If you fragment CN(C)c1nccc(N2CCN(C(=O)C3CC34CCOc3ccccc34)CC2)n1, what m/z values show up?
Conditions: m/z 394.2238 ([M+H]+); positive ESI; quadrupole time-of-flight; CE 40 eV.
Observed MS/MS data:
+++, 30-100%: m/z 208.156	187.076	165.114	159.081
++, 5-30%: m/z 394.225	206.141	169.066	145.065	144.058	141.071	139.099	131.086
